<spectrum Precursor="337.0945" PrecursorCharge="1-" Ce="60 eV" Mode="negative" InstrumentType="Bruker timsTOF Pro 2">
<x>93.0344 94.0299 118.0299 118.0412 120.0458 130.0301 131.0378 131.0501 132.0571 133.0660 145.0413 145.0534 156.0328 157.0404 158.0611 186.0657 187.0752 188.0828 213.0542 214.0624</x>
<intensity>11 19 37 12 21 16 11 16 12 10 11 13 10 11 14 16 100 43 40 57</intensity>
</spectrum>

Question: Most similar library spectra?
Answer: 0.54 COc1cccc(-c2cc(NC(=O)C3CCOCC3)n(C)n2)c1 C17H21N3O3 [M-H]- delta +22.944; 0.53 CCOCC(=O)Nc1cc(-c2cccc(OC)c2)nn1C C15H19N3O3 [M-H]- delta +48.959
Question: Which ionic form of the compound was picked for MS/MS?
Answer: [M-H]-
Question: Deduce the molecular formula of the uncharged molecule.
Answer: C17H14N4O4
Question: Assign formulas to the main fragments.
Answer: 214.0624 C11H8N3O2-, 188.0828 C10H10N3O-, 186.0657 C10H8N3O-, 157.0404 C9H5N2O-, 94.0299 C5H4NO-
Question: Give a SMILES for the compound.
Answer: Cc1[nH]nc(NC(=O)c2cccnc2O)c1-c1ccc2c(c1)OCO2
